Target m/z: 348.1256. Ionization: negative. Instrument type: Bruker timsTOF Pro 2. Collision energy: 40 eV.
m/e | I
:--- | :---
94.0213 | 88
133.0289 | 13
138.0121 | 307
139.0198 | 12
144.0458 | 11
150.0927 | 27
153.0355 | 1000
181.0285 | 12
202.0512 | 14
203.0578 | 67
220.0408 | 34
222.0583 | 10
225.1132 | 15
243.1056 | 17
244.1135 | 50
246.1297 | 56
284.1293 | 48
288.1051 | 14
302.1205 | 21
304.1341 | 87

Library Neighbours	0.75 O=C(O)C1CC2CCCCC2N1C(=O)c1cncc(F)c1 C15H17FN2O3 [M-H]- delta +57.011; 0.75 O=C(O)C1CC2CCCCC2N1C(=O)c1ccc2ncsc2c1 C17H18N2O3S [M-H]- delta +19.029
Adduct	[M-H]-
Formula	C18H20FNO5
Fragments	304.1341 C17H19FNO3-; 203.0578 C11H9NO3-; 153.0355 C8H6FO2-; 138.0121 C7H3FO2-; 94.0213 C6H3F-
Neutral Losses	CO2 (carbon dioxide) to 304.1341
Smiles	COC(=O)c1cc(F)cc(C(=O)N2C(C(=O)O)CC3CCCCC32)c1
